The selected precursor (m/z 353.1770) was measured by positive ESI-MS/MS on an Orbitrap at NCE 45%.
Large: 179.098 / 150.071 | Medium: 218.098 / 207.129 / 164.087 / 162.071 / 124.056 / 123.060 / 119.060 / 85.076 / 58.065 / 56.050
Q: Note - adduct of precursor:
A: [M+H]+
Q: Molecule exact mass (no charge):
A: 352.1699
Q: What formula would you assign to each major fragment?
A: 207.129 C12H16FN2+; 179.098 C10H12FN2+; 162.071 C10H9FN+; 150.071 C9H9FN+; 124.056 C7H7FN+; 119.060 C7H7N2+; 85.076 C4H9N2+; 56.050 C3H6N+
Q: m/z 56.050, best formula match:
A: C3H6N+
Q: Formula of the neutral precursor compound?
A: C20H21FN4O
Q: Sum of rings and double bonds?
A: 12
Q: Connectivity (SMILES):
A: CC(C(=O)N1CCNC(c2cccc(F)c2)C1)n1cnc2ccccc21
